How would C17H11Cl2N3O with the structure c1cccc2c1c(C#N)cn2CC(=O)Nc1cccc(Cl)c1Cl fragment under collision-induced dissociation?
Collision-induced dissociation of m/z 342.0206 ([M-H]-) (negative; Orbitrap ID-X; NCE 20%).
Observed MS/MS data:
mz:342.020 int:100 = C17H10Cl2N3O-; mz:155.061 int:9 = C10H7N2-; mz:181.040 int:8 = C11H5N2O-; mz:141.045 int:3 = C9H5N2-; mz:151.990 int:3 = C7H3ClNO-; mz:306.043 int:3 = C17H9ClN3O-
